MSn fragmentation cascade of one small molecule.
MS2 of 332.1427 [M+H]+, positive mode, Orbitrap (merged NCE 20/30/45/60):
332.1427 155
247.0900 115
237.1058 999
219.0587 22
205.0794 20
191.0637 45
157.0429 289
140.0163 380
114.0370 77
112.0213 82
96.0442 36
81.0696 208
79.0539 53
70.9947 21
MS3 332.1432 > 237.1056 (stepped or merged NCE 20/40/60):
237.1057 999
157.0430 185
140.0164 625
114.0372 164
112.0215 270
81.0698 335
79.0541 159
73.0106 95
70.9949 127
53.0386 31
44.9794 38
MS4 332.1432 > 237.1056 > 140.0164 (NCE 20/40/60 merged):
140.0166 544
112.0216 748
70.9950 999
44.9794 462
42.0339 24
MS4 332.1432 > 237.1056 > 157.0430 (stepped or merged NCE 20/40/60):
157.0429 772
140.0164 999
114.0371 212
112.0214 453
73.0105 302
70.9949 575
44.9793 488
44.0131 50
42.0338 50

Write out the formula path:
C17H22N3O2S+ -(C5H5NO)-> C12H17N2OS+ -(C6H11N)-> C6H6NOS+
C17H22N3O2S+ -(C5H5NO)-> C12H17N2OS+ -(C6H8)-> C6H9N2OS+
{"formula": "C17H21N3O2S", "smiles": "Cc1nc(C)c(C(=O)NC2CCC(Oc3ccccn3)CC2)s1"}
